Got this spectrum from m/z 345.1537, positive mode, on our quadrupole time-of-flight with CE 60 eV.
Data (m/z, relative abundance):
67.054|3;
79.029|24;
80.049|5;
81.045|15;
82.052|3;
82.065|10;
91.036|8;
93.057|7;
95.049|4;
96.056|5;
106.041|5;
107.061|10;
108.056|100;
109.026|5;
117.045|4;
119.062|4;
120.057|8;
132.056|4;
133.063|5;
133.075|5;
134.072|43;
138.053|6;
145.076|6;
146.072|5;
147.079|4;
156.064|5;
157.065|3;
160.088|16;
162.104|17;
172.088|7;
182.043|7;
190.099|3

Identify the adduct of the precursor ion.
[M+H]+
Give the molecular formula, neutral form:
C15H19F3N4O2
Q: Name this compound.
1-[1-(pyrazin-2-yl)piperidine-4-carbonyl]-3-(trifluoromethyl)pyrrolidin-3-ol
Which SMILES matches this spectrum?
O=C(C1CCN(c2cnccn2)CC1)N1CCC(O)(C(F)(F)F)C1
